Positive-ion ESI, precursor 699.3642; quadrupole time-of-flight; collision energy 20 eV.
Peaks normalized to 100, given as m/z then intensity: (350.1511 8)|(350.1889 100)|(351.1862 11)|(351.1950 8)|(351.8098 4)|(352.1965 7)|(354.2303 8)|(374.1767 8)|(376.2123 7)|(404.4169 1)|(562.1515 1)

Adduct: [2M+H]+
Neutral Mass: 349.1790
Formula: C21H23N3O2
